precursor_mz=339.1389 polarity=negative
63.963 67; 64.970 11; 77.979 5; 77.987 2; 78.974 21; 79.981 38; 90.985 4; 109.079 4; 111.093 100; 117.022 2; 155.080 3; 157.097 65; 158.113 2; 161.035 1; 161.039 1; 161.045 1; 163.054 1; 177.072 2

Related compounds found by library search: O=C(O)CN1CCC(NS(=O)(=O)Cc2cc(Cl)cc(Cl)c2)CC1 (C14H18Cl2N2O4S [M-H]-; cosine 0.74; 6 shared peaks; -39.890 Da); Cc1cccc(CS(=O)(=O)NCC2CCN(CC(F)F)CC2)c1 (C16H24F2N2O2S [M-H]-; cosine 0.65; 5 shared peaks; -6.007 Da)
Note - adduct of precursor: [M-H]-
Formula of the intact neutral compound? C16H24N2O4S
Top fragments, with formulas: 157.097 C7H13N2O2-; 111.093 C6H11N2-; 63.963 O2S-
Can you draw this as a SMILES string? Cc1cccc(C)c1CS(=O)(=O)NC1CCN(CC(=O)O)CC1
Best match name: 2-{4-[(2,6-dimethylphenyl)methanesulfonamido]piperidin-1-yl}acetic acid
MS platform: Bruker timsTOF Pro 2
CE: 60 eV
CCS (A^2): 180.1
